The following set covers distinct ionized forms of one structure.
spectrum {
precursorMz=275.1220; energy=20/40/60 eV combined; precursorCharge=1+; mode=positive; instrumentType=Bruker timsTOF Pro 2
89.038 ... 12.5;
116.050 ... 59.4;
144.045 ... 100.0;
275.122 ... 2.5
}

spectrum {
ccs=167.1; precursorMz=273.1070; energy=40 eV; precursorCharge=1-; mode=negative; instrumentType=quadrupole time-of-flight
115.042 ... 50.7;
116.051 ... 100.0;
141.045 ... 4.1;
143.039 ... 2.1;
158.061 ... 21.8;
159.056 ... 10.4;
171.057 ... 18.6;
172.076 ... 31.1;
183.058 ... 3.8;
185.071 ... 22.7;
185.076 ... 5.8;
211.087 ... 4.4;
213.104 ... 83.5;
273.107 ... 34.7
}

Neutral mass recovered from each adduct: 274.1147 from 275.1220 as [M+H]+, 274.1143 from 273.1070 as [M-H]-.
formula	C15H18N2OS
fragments	from the [M-H]- precursor, 213.104 C13H13N2O-, 185.071 C11H9N2O-, 172.076 C11H10NO-, 116.051 C8H6N-, 115.042 C8H5N-
smiles	CC1SCCN(C(=O)c2ccc3cc[nH]c3c2)C1C
